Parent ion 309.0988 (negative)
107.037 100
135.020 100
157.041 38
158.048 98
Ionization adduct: [M-H]-
Possible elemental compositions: C16H14N4O3 (-1.7 ppm), C14H13F3N4O (+6.2 ppm), C13H21ClF2N2S (-6.9 ppm); 45 CHNOPSFCl formulas within 10 ppm
Which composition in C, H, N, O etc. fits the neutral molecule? C16H14N4O3
Which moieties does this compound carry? amide; methoxy; benzene ring; pyridine; pyrazole
Can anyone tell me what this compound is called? N-(4-hydroxypyridin-3-yl)-1-(4-methoxyphenyl)-1H-pyrazole-3-carboxamide
Proposed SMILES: COc1ccc(-n2ccc(C(=O)Nc3cnccc3O)n2)cc1
MS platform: Bruker timsTOF Pro 2
Collision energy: 60 eV
Collision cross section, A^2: 238.8
